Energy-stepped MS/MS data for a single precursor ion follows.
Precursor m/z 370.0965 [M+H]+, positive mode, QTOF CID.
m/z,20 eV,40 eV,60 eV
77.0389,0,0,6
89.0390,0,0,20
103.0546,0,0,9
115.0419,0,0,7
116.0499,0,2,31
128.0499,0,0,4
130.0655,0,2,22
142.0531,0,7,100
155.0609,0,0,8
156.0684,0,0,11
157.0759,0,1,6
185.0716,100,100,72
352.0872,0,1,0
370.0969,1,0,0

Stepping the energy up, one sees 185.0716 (C11H9N2O+) lose its lead to 142.0531 (C9H6N2+).
Main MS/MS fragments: 185.0716 C11H9N2O+, 156.0684 C10H8N2+, 142.0531 C9H6N2+, 116.0499 C8H6N+, 89.0390 C7H5+. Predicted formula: C19H16ClN3O3. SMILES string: COC(=O)c1ccc(NC(=O)c2cc(C)n(-c3ccccc3)n2)cc1Cl.
